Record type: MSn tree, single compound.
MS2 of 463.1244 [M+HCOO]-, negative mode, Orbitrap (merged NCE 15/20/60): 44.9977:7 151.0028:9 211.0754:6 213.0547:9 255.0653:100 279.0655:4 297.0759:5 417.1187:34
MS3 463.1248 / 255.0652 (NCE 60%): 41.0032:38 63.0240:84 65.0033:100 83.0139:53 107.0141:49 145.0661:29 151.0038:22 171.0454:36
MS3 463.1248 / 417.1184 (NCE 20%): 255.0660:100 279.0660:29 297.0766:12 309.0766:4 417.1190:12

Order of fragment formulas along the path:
C22H23O11-, minus C7H12O7 gives C15H11O4-
C22H23O11-, minus CH2O2 gives C21H21O9-
FORMULA: C21H22O9
CLASS: Flavonoids
NP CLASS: Shikimates and Phenylpropanoids > Flavonoids > Flavanones
SMILES: O=C1CC(c2ccccc2)Oc2cc(OC3OC(CO)C(O)C(O)C3O)cc(O)c21
NAME: Pinocembrin-7-O-D-glucoside
